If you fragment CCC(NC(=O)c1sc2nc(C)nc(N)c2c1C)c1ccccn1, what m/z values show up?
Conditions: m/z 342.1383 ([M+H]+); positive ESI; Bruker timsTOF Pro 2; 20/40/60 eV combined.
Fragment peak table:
minor, ≤ 5 %: 92.050 [C6H6N+] 93.045 163.032 [C8H7N2S+] 163.086 [C9H11N2O+]. intermediate, 5–30 %: 110.007 120.081 [C8H10N+] 165.012 178.044 [C8H8N3S+] 180.059 [C8H10N3S+]. dominant, > 30 %: 137.017 206.039 [C9H8N3OS+] 342.138 [C17H20N5OS+].
CCS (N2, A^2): 185.7
